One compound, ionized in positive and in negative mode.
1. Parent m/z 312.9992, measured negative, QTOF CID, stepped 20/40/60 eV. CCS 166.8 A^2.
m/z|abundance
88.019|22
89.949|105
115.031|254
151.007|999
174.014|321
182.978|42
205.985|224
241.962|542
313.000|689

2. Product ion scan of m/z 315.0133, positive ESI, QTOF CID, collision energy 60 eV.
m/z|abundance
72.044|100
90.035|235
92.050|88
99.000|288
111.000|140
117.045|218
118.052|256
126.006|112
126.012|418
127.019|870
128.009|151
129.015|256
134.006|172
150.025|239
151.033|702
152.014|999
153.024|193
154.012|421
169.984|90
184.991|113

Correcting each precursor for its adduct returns 314.0065 from 312.9992 as [M-H]-; 314.0060 from 315.0133 as [M+H]+.
{"formula": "C11H11ClN4OS2", "fragments": "from the [M-H]- precursor, 241.962 C8H5ClN3S2-, 205.985 C8H4N3S2-, 174.014 C8H4N3S-", "smiles": "NC(=O)CCSc1nnc(Nc2ccccc2Cl)s1", "name": "3-({5-[(2-chlorophenyl)amino]-1,3,4-thiadiazol-2-yl}sulfanyl)propanamide"}
